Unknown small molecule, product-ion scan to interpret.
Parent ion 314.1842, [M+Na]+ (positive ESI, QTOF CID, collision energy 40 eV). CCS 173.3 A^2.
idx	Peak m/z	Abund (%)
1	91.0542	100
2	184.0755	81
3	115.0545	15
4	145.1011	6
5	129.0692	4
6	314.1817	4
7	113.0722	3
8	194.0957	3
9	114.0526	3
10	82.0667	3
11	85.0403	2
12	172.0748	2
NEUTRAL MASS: 291.1947
DIAGNOSTIC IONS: 91.0542 = benzyl/tropylium
FORMULA: C16H25N3O2
SMILES: CCCNC(=O)CNC(=O)NCC(C)c1cccc(C)c1
